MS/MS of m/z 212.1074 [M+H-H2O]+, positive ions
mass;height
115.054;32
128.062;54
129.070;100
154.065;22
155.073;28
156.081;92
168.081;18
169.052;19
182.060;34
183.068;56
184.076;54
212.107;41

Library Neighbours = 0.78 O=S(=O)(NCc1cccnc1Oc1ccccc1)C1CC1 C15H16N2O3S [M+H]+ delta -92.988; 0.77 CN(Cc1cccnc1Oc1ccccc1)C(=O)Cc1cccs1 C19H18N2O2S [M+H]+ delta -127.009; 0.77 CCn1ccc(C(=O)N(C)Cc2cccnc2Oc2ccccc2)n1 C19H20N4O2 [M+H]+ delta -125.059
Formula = C14H15NO2
Fragments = 184.076 C12H10NO+; 183.068 C12H9NO+; 182.060 C12H8NO+; 156.081 C11H10N+; 155.073 C11H9N+
Neutral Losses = C2H4 (ethylene) to 184.076
Smiles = CCn1cc(-c2ccccc2)c(C(=O)O)c1C
Instrument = Orbitrap ID-X
Collision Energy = NCE 45
